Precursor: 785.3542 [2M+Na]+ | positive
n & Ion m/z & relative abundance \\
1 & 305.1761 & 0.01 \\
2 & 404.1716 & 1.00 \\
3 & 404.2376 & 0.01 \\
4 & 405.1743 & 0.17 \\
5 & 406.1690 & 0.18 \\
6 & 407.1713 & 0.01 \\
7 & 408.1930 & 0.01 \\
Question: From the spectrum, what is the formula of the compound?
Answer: C19H28ClN3O3
Question: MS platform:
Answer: Bruker timsTOF Pro 2
Question: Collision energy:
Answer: stepped 20/40/60 eV
Question: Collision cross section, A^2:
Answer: 270.1
